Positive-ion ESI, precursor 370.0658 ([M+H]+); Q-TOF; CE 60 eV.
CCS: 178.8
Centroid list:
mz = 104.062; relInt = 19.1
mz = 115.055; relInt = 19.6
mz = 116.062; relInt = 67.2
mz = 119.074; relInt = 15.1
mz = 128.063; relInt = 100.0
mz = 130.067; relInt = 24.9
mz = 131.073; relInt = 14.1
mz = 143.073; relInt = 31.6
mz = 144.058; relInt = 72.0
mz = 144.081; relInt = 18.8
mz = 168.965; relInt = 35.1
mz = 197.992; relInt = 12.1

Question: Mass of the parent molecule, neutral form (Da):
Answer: 369.0576
Question: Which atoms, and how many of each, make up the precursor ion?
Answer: C16H21BrNO4+
Question: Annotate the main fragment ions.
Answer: 168.965 C7H6Br+, 144.058 C10H8O+, 128.063 C10H8+, 116.062 C9H8+, 115.055 C9H7+
Question: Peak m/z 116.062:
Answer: C9H8+
Question: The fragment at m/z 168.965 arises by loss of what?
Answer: C9H15NO4
Question: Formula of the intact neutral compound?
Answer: C16H20BrNO4
Question: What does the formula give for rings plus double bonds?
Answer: 7
Question: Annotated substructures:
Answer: ester; amide; methoxy; benzene ring; pyrrolidine; aryl bromide
Question: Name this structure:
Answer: rac-methyl (3R,4S)-4-(4-bromophenyl)-1-(2-methoxypropanoyl)pyrrolidine-3-carboxylate
Question: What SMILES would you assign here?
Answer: COC(=O)C1CN(C(=O)C(C)OC)CC1c1ccc(Br)cc1
